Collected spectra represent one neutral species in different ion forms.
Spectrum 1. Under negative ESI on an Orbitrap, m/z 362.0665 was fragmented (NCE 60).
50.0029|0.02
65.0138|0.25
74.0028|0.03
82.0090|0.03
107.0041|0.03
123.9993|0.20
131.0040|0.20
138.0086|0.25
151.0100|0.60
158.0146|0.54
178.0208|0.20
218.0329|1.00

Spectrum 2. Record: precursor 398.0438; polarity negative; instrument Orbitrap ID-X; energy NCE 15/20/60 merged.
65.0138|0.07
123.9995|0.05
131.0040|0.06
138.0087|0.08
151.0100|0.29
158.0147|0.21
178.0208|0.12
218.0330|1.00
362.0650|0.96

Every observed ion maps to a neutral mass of 363.0738 from 362.0665 as [M-H]-, 363.0744 from 398.0438 as [M+Cl]-.
Formula	C16H9F4N5O
Smiles	N#Cc1ccc(NC(=O)c2cc3nc(C(F)F)cc(C(F)F)n3n2)cc1
